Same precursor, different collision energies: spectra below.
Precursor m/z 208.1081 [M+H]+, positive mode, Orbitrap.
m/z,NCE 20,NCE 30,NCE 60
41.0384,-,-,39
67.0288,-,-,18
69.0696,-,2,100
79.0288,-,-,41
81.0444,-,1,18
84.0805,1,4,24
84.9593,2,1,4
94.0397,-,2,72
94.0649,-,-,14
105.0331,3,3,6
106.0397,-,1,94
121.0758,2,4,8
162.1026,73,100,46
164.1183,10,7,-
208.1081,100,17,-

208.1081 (C10H14N3O2+) rules the low-energy spectrum, and 69.0696 (C5H9+) rules the high-energy one.
{"formula": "C10H13N3O2", "smiles": "O=C(O)c1ccnc(N2CCCCC2)n1"}
